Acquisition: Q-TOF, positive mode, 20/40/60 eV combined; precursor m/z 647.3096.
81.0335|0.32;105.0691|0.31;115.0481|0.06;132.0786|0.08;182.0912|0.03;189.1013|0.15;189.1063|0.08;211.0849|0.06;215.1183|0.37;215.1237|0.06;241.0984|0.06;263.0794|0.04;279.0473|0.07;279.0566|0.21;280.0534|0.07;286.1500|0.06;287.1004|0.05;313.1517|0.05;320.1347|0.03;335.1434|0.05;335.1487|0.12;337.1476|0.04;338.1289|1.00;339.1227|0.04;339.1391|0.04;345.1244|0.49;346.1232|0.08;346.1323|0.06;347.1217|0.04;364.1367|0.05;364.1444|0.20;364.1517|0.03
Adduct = [2M+Na]+
Formula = C17H20N4O2
Precursor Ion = C34H40N8NaO4+
Fragments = 335.1487 C17H20N4NaO2+; 189.1013 C11H13N2O+; 105.0691 C8H9+
Smiles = O=C1CN(Cc2noc(C3CCC3)n2)C(c2ccccc2)CN1
